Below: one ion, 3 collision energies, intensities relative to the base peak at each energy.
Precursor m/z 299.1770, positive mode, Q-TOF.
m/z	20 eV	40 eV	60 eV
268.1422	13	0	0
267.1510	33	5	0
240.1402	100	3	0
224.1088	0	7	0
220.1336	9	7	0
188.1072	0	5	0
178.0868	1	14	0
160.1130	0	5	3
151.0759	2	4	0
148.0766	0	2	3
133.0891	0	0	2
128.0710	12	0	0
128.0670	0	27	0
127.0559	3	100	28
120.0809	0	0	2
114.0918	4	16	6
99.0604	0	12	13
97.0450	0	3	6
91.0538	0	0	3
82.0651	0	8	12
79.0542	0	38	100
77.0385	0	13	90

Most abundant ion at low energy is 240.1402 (C13H19FNO2+); at high energy it is 79.0542 (C6H7+).
Question: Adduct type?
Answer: [M+H]+
Question: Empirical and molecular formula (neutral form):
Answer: C15H23FN2O3
Question: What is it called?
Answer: 1-(2-cyclopentylidene-2-fluoroacetyl)-2-(methoxymethyl)-N-methylpyrrolidine-2-carboxamide
Question: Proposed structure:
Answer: CNC(=O)C1(COC)CCCN1C(=O)C(F)=C1CCCC1
